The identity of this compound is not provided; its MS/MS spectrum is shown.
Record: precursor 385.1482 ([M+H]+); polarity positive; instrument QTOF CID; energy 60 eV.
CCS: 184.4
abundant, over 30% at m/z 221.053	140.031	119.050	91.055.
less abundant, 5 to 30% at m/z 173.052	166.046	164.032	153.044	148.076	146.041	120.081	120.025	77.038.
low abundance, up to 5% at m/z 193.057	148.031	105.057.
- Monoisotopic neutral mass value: 384.1398
- Assign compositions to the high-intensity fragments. 221.053 C11H7F2N2O+; 153.044 C10H5N2+; 120.081 C8H10N+; 119.050 C8H7O+; 91.055 C7H7+
- Top-ranked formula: C20H18F2N4O2
- Functional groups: amide, benzene ring, pyrazole, aryl fluoride
- Predicted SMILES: CNC(=O)c1cccc(CNC(=O)c2nn(-c3c(F)cccc3F)cc2C)c1
